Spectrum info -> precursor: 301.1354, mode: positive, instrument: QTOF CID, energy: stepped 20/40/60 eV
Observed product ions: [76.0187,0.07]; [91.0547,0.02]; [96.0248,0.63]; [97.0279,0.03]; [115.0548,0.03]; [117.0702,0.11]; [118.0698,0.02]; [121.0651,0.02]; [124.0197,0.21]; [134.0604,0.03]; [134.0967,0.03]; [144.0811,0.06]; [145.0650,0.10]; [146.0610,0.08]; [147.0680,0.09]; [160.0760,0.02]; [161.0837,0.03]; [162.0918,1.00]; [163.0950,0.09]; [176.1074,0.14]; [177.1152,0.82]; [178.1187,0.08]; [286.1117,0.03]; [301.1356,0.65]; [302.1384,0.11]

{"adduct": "[M+H]+", "formula": "C17H17FN2O2", "smiles": "COc1ccc(C)c2c1N(C(=O)c1ccc(F)cn1)CCC2"}
